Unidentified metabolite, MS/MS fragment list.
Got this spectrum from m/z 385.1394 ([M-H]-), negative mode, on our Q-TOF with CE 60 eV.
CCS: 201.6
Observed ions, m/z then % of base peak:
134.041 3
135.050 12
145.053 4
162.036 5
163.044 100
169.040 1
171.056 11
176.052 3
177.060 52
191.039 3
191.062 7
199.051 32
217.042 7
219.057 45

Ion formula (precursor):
C21H22FN2O2S-
Give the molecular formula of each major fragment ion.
219.057 C11H8FN2O2-, 177.060 C10H8FNO-, 163.044 C9H6FNO-
MolecularFormula:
C21H23FN2O2S
From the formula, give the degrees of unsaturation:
11
Substructure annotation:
amide; lactam; benzene ring; thiophene; aryl fluoride
Give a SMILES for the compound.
O=C1CCc2cc(C(=O)NCC3(c4cccs4)CCCCC3)c(F)cc2N1
